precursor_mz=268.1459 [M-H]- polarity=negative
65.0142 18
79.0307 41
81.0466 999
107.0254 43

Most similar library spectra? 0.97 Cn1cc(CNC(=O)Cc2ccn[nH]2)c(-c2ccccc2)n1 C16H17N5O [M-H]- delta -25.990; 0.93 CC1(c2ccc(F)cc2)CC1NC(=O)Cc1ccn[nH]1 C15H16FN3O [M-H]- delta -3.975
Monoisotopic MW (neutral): 269.1528
Molecular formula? C16H19N3O
Q: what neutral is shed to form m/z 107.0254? C11H15N
DBE: 9
Predicted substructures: amide; benzene ring; pyrazole
Report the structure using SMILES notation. Cc1ccc2c(c1)C(NC(=O)Cc1ccn[nH]1)C(C)C2
Which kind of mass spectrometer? Bruker timsTOF Pro 2
Collision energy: 40 eV
CCS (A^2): 168.4
